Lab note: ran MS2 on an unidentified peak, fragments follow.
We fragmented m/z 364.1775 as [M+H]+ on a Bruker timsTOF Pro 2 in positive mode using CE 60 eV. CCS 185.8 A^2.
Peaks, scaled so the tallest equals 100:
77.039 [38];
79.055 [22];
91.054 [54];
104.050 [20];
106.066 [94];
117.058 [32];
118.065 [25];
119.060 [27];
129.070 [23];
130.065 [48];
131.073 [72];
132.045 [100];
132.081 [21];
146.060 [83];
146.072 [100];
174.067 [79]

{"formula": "C20H21N5O2", "smiles": "Cc1nn(C)c2ncc(C(=O)NCc3cccc(NC(=O)C4CC4)c3)cc12"}
